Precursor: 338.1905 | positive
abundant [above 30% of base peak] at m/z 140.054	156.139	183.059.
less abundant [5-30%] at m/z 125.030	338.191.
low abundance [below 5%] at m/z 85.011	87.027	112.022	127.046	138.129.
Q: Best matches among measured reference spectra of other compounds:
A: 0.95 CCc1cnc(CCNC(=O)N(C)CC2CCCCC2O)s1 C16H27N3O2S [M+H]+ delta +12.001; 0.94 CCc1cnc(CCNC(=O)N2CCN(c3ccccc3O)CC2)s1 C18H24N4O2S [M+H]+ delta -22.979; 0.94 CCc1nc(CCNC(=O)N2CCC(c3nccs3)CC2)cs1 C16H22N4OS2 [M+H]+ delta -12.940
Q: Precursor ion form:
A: [M+H]+
Q: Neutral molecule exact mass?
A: 337.1824
Q: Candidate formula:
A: C17H27N3O2S
Q: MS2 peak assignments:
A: 183.059 C8H11N2OS+, 156.139 C9H18NO+, 140.054 C7H10NS+, 127.046 C6H9NS+, 125.030 C6H7NS+
Q: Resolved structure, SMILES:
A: CCc1cnc(CCNC(=O)N2CCC(C3CCCO3)CC2)s1
Q: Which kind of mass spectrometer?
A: Bruker timsTOF Pro 2
Q: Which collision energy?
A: stepped 20/40/60 eV
Q: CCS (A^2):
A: 186.1
